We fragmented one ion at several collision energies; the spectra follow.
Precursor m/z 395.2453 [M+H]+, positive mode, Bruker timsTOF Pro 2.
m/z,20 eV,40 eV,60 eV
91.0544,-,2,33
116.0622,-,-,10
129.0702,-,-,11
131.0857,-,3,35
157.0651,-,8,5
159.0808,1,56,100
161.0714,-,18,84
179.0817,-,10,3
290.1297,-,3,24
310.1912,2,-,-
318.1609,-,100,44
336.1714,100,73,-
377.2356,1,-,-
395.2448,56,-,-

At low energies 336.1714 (C20H22N3O2+) dominates the spectrum; 159.0808 (C11H11O+) does so at high energies.
fragments	336.1714 C20H22N3O2+, 318.1609 C20H20N3O+, 290.1297 C18H16N3O+, 161.0714 C9H9N2O+, 159.0808 C11H11O+, 131.0857 C10H11+, 129.0702 C10H9+, 91.0544 C7H7+
formula	C23H30N4O2
smiles	CC(C)NC(=O)c1cnn2c1CC(CNC(=O)c1ccc3c(c1)CCCC3)CC2
